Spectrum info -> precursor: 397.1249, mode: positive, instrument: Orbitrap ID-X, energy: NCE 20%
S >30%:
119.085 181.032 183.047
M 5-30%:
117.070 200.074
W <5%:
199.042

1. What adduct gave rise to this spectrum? [M+NH4]+
2. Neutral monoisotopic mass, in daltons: 379.0912
3. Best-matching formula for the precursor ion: C18H25N2O4S2+
4. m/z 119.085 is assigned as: C9H11+
5. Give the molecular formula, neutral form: C18H21NO4S2
6. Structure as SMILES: Cc1ccc(CCS(=O)(=O)NC2CS(=O)(=O)Cc3ccccc32)cc1
